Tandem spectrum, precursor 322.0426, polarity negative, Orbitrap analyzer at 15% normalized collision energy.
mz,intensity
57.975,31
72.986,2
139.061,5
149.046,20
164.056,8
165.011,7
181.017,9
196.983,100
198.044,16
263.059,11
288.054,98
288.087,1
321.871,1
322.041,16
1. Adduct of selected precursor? [M-H]-
2. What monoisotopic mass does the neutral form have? 323.0511
3. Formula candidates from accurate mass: C14H11ClF5N (-0.4 ppm), C8H13ClF3N3O5 (+0.9 ppm), C10H4F3N9O (+2.4 ppm), C12H13N5O2S2 (-3.7 ppm), C11H12ClF2N3O4 (+4.4 ppm); 42 CHNOPSFCl formulas within 5 ppm
4. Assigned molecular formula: C12H13N5O2S2
5. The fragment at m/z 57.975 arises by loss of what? C11H12N4O2S
6. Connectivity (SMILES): Cn1nccc1C(=O)NC(=S)NNC(=O)Cc1cccs1
